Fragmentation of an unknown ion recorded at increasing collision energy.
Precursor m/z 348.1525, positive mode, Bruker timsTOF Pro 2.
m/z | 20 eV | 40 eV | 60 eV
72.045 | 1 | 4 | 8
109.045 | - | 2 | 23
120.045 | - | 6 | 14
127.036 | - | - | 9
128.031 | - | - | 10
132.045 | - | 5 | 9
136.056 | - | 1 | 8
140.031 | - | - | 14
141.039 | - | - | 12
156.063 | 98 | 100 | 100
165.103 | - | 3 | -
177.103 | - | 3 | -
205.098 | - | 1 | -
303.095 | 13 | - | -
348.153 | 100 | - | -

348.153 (C18H20F2N3O2+) is most intense at low collision energy but is overtaken by 156.063 (C8H8F2N+) at high collision energy.
Adduct: [M+H]+
Fragments: 303.095 C16H13F2N2O2+; 156.063 C8H8F2N+; 141.039 C7H5F2N+; 140.031 C7H4F2N+; 120.045 C7H6NO+; 109.045 C7H6F+
Formula: C18H19F2N3O2
Smiles: CN(C)C(=O)c1ccc(NC(=O)CN(C)c2c(F)cccc2F)cc1
